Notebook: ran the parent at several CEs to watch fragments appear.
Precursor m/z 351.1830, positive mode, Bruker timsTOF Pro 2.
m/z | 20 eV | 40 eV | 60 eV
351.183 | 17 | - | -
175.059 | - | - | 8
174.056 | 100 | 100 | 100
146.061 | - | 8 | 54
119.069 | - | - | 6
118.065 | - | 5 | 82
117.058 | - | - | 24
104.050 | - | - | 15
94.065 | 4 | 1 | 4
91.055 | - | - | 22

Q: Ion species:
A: [M+H]+
Q: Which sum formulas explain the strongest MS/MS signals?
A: 174.056 C10H8NO2+; 146.061 C9H8NO+; 118.065 C8H8N+; 117.058 C8H7N+; 104.050 C7H6N+; 91.055 C7H7+
Q: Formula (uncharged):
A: C20H22N4O2
Q: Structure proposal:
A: O=C1CCc2cc(C(=O)N3CCN(Cc4cccnc4)CC3)ccc2N1
